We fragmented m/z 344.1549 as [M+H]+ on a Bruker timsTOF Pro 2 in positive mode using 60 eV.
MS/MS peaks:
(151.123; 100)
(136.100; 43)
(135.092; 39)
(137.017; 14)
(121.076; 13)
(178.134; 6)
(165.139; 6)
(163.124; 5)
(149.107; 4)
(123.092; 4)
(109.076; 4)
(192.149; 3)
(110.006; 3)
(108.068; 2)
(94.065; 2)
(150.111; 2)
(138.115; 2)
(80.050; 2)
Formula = C17H21N5OS
Groups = tertiary amine; thiophene; imidazole
Smiles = CC(C)c1nc2c(n1C)CCN(Cc1nc(-c3cccs3)no1)C2
